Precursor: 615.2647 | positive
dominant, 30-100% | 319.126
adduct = [2M+Na]+
neutral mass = 296.1372
formula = C14H20N2O5
instrument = Bruker timsTOF Pro 2
collision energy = 20 eV
ccs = 240.1
